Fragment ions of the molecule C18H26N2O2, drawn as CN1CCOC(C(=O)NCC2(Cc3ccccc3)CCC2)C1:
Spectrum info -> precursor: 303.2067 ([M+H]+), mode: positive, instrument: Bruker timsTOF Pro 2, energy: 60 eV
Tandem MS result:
91.0550 (100, C7H7+), 100.0765 (37, C5H10NO+), 70.0655 (27, C4H8N+), 72.0809 (13, C4H10N+), 115.0555 (6, C9H7+), 65.0390 (5, C5H5+), 117.0706 (5, C9H9+), 79.0549 (2, C6H7+), 82.0653 (2, C5H8N+)
Ion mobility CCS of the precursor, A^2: 175.9
